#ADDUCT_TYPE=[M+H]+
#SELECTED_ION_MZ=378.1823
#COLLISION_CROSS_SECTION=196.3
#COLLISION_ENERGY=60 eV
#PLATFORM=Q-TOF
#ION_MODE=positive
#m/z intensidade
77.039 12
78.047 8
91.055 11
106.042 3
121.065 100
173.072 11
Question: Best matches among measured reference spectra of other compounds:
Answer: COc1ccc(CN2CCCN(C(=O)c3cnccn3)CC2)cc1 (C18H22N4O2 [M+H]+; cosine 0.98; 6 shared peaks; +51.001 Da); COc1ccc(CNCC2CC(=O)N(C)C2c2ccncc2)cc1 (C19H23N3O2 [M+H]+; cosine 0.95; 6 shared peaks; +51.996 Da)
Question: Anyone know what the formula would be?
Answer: C22H23N3O3
Question: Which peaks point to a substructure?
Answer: 121.065 = methoxybenzyl; 91.055 = benzyl/tropylium; 77.039 = phenyl
Question: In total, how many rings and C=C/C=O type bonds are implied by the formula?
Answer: 13
Question: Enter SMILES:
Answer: C=CCN(Cc1ccc(OC)cc1)C(=O)CCc1nc2ccccc2c(=O)[nH]1
